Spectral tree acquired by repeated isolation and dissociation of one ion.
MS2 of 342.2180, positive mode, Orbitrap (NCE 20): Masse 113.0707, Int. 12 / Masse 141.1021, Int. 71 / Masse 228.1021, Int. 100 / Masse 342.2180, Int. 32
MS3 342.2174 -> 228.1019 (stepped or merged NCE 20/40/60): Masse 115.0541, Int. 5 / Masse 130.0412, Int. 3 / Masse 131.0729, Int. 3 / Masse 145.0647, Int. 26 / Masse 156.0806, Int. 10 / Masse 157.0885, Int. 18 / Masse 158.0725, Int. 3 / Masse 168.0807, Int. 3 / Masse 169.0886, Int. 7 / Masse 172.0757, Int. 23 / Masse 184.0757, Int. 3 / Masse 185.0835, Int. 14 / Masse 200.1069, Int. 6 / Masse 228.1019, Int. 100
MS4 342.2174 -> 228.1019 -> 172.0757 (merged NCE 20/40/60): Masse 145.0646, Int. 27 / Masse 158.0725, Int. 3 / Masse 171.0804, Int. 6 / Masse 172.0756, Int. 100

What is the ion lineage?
C20H28N3O2+ -(C6H14N2)-> C14H14NO2+ -(C3H4O)-> C11H10NO+
Question: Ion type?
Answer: [M+H]+
Question: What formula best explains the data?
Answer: C20H27N3O2
Question: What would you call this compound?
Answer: 1-[1-ETHYL-4-(4-METHOXYPHENYL)-1H-PYRROLE-2-CARBONYL]-4-METHYL-1,4-DIAZEPANE
Question: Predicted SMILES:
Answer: CCn1cc(-c2ccc(OC)cc2)cc1C(=O)N1CCCN(C)CC1
